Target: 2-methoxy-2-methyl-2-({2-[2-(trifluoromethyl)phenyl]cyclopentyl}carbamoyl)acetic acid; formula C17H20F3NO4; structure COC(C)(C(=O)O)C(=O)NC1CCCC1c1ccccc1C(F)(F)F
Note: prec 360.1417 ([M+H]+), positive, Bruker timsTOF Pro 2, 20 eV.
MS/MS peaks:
m=103.0397;h=9(C4H7O3+) m=190.1033;h=100 m=213.0888;h=8(C12H12F3+) m=314.1365;h=25(C16H19F3NO2+) m=320.1296;h=6(C17H19FNO4+) m=360.1416;h=21(C17H21F3NO4+)
Collision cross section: 172.2
